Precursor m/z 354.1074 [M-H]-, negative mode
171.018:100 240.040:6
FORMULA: C16H16F3N3O3
FRAGMENTS: 240.040 C10H5F3N3O-; 171.018 C7H2F3N2-
SMILES: N#Cc1cc(C(=O)NC2CC(O)C23CCOCC3)cnc1C(F)(F)F
INSTRUMENT: Bruker timsTOF Pro 2
COLLISION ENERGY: 40 eV
CCS: 178.0
